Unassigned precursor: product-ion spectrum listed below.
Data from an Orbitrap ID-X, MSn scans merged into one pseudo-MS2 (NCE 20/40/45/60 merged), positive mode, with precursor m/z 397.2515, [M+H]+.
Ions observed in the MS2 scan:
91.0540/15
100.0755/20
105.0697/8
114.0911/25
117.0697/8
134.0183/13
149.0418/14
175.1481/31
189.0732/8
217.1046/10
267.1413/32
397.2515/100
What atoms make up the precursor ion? C21H37N2O3S+
m/z 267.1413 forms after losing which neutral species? C6H14N2O
Diagnostic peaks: 100.0755 = methylene-morpholinium, 91.0540 = benzyl/tropylium
Elemental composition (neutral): C21H36N2O3S
Compound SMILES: CC(C)c1cc(C(C)C)c(S(=O)(=O)NCCN2CCOCC2)c(C(C)C)c1
